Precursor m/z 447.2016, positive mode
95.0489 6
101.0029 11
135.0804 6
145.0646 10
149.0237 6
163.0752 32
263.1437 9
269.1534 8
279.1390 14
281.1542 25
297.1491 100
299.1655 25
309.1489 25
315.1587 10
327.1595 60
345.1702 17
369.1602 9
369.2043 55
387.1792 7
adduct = [M+H]+
neutral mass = 446.1941
candidate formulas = C24H30O8 (+0.6 ppm), C14H27F4N8O2P (+2.8 ppm), C19H32Cl2N6O2 (-4.6 ppm), C14H28F6N4O5 (-4.6 ppm); 92 CHNOPSFCl formulas within 5 ppm
formula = C24H30O8
fragments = 327.1595 C20H23O4+, 297.1491 C19H21O3+, 163.0752 C10H11O2+
class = Carboxylic acids and derivatives / Dicarboxylic acids and derivatives
np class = Terpenoids; Diterpenoids; Colensane and Clerodane diterpenoids
smiles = CC(=O)OCC12C(=O)CC(C)C3(CC(c4ccoc4)OC3OC(C)=O)C1CCCC21CO1
name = Gnaphalidin
instrument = Orbitrap ID-X
collision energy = NCE 20%
